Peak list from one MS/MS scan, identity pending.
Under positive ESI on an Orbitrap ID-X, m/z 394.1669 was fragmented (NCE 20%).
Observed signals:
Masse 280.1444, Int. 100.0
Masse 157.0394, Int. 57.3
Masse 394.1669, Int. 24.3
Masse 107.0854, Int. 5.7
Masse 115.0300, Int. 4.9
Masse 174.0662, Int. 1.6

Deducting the [M+H]+ adduct from the precursor gives 394.1669 - 1.0073 = 393.1596 Da.
Taking C21H20FN5O2 from the 53 candidates at 5 ppm (-1.2 ppm error, RDBE 14).
Candidate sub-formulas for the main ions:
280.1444 C17H18N3O+, loss of C4H3FN2O
157.0394 C9H5N2O+, loss of C12H16FN3O
115.0300 C4H4FN2O+, loss of C17H17N3O
107.0854 C8H11+, loss of C13H10FN5O2
Suggested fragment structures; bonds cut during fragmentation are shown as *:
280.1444 *CC12CCCC1CN(C(=O)c1ccc3nccnc3c1)C2
157.0394 *C(=O)c1ccc2nccnc2c1
115.0300 *Oc1ncc(F)cn1
The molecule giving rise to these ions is O=C(c1ccc2nccnc2c1)N1CC2CCCC2(COc2ncc(F)cn2)C1 (C21H20FN5O2).
